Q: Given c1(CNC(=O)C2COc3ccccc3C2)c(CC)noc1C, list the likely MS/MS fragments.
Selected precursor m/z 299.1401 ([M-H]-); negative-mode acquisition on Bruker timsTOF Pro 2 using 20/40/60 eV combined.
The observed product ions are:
strong (>30%): 133.066 176.072
medium (5-30%): 299.141 146.061 158.061
weak (<5%): 147.045
Collision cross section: 175.2
